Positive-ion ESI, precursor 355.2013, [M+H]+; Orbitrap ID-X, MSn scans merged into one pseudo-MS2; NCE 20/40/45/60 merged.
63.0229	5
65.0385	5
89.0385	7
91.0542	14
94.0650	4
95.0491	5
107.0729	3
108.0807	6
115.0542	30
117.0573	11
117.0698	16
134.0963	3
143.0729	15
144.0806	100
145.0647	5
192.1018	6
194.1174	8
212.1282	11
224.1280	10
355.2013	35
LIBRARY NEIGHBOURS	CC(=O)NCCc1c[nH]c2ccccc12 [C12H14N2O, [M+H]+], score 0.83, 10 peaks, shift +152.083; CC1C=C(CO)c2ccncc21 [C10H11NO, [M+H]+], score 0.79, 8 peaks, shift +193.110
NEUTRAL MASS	354.1943
CANDIDATE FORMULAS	C21H26N2O3 (-0.9 ppm), C12H28FN6O3P (-1.2 ppm), C15H27N6O2P (+2.0 ppm), C16H29F3N2OS (-3.5 ppm), C15H32Cl2N4O (-3.7 ppm); 20 CHNOPSFCl formulas within 5 ppm
FORMULA	C21H26N2O3
RDBE	10
CLASS	Alkaloids and derivatives / Yohimbine alkaloids
NP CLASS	Alkaloids; Tryptophan alkaloids; Yohimbine-like alkaloids
SMILES	COC(=O)C1C(O)CCC2CN3CCc4c([nH]c5ccccc45)C3CC21
REPORTED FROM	Catharanthus roseus, Rauvolfia serpentina, Uncaria callophylla, among others
